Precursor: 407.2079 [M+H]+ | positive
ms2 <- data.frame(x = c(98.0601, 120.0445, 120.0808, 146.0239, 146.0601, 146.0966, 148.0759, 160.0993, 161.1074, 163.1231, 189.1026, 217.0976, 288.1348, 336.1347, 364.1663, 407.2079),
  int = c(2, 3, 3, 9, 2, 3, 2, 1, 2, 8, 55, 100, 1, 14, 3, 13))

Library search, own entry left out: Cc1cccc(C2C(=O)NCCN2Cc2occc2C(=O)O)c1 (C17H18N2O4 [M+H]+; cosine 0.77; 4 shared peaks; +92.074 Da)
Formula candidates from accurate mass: C23H26N4O3 (+0.3 ppm), C20H35FO3S2 (-1.3 ppm), C18H27ClN8O (+2.4 ppm); 51 CHNOPSFCl formulas within 5 ppm
Formula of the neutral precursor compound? C23H26N4O3
SMILES: O=C(Nc1ccc(C(=O)N2CCCC2)cc1)C(=O)N1CCN(c2ccccc2)CC1
Which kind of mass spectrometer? Orbitrap ID-X
Which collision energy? 30% (normalized)
